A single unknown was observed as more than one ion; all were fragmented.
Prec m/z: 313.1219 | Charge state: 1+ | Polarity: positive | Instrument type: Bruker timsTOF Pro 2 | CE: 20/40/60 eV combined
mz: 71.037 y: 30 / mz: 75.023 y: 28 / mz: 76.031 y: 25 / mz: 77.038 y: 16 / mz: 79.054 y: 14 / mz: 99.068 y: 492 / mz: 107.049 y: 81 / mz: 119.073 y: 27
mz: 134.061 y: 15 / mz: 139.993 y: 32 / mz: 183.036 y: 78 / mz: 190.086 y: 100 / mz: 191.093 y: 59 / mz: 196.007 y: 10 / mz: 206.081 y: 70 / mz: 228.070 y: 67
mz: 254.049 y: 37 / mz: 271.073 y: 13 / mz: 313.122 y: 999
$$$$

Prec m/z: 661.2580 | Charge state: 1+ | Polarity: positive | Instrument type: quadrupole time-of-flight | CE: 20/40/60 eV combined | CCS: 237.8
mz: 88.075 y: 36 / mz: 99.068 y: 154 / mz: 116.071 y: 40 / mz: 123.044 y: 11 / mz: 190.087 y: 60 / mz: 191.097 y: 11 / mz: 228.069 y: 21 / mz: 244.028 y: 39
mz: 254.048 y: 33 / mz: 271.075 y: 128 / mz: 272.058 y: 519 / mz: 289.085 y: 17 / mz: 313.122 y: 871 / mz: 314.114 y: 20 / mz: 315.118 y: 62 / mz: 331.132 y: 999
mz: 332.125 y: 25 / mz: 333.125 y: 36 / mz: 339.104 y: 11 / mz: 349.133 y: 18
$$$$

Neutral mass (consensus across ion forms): 330.1252 from 313.1219 as [M+H-H2O]+, 330.1254 from 661.2580 as [2M+H]+
Neutral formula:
C14H22N2O5S
Annotate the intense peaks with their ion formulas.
from the [M+H-H2O]+ precursor, 206.081 C11H12NO3+; 190.086 C11H12NO2+; 183.036 C8H9NO2S+; 107.049 C7H7O+; 99.068 C5H9NO+
Output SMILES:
CC(C)NS(=O)(=O)c1ccc(OCC(=O)NCCCO)cc1
